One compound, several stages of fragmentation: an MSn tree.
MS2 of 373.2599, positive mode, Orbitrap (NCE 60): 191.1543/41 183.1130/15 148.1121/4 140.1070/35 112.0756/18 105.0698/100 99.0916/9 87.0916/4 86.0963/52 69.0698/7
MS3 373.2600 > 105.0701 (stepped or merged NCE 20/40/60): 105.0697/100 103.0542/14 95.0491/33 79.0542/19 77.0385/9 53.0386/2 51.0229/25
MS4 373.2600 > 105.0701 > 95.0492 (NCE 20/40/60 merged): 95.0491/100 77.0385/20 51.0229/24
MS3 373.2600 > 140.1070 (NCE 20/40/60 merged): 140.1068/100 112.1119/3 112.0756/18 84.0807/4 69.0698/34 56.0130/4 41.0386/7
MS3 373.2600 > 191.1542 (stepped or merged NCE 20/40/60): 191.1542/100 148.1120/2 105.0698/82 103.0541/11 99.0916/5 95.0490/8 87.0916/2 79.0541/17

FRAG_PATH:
C21H33N4O2+ -(C13H24N4O2)-> C8H9+
C21H33N4O2+ -(C13H19N3O)-> C8H14NO+
C21H33N4O2+ -(C9H14N2O2)-> C12H19N2+
Question: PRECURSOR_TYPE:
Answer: [M+H]+
Question: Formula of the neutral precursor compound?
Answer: C21H32N4O2
Question: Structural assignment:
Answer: O=C(CCNC(=O)N1CCN(CCc2ccccc2)CC1)N1CCCCC1
